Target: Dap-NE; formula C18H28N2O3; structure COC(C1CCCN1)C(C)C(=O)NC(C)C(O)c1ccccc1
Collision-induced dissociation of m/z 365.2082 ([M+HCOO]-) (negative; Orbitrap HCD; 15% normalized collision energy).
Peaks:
44.9975 / 100%; 319.2026 / 19% = C18H27N2O3-; 287.1764 / 8% = C17H23N2O2-; 365.2086 / 3%
